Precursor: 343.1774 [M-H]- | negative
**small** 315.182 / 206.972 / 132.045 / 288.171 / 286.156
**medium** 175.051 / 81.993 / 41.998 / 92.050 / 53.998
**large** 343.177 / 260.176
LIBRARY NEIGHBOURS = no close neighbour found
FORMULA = C18H24N4O3
FRAGMENTS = 315.182 C17H23N4O2-, 260.176 C15H22N3O-, 175.051 C9H7N2O2-, 92.050 C6H6N-, 81.993 C3NO2-, 53.998 C2NO-, 41.998 CNO-
NEUTRAL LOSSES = CO (carbon monoxide) to 315.182
SMILES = N1C(=O)CNC(=O)c2ccc(C(=O)NCCC3CCN(C)CC3)cc21
INSTRUMENT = Orbitrap ID-X
COLLISION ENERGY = merged NCE 20/45/60
